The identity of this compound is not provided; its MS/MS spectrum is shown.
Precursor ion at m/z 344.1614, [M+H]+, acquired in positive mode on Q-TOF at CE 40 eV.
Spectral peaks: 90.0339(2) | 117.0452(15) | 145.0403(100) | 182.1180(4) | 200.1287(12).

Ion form [M+H]+; neutral M computed as 344.1614 - 1.0073 = 343.1541.
With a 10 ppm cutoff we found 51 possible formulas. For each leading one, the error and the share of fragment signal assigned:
C11H21N9O2S +0.7 ppm, 100%
C16H26NO5P -2.1 ppm, 100%
C17H26ClNO4 -2.7 ppm, 100%
C18H21N3O4 +2.7 ppm, 100%
Parsimony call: C18H21N3O4 (+2.7 ppm, RDBE 10) beats C11H21N9O2S, which covers the fragments equally but needs more heteroatom kinds.
So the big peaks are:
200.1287 C10H18NO3+, loss of C8H4N2O
182.1180 C10H16NO2+, loss of C8H6N2O2
145.0403 C8H5N2O+, loss of C10H17NO3
117.0452 C7H5N2+, loss of C11H17NO4
Substructures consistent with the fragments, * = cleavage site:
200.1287 *N1CCC(C2OCCC2C(=O)O)CC1
145.0403 *C(=O)c1cc2cccnc2[nH]1
117.0452 *c1cc2cccnc2[nH]1
This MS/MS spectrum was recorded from O=C(O)C1CCOC1C1CCN(C(=O)c2cc3cccnc3[nH]2)CC1, which has the formula C18H21N3O4.
